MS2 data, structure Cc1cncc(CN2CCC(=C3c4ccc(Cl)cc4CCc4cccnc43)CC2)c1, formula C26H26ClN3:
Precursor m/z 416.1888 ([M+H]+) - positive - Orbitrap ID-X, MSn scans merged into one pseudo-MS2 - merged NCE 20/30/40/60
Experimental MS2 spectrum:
strong (>30%): 106.0649 [C7H8N+] 108.0806 [C7H10N+] 259.1351 [C19H17N+] 267.0805 [C17H14ClN+] 282.1041 [C18H17ClN+] 309.1150 [C19H18ClN2+]
medium (5-30%): 79.0540 [C6H7+] 80.0493 [C5H6N+] 95.0490 107.0728 [C7H9N+] 135.0913 [C8H11N2+] 241.0883 242.0961 [C18H12N+] 243.1039 [C18H13N+] 245.1197 [C18H15N+] 252.0571 [C16H11ClN+] 258.1273 [C19H16N+] 266.0727 [C17H13ClN+] 294.1042 [C19H17ClN+] 416.1888 [C26H27ClN3+]
